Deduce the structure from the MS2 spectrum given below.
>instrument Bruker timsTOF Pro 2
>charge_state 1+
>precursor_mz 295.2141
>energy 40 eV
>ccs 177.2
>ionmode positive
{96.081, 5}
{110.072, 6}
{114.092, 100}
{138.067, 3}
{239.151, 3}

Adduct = [M+H]+
Formula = C15H26N4O2
Smiles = Cc1cc(NC(=O)CN2CCC(O)CC2)n(C(C)(C)C)n1
